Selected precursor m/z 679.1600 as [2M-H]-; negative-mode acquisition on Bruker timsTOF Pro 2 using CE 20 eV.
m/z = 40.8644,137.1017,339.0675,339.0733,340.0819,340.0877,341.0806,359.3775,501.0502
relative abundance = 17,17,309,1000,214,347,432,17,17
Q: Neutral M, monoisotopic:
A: 340.0841
Q: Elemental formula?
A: C13H16N4O5S
